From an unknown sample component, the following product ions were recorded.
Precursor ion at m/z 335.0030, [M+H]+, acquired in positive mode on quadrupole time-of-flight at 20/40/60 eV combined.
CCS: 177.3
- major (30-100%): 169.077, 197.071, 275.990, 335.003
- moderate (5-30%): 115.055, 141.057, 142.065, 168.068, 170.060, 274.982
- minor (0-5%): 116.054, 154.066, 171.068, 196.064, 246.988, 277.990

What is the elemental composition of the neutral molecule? C14H11BrN2O3
Resolved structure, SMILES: O=C(O)COc1ccc(C=Cc2ccncn2)cc1Br
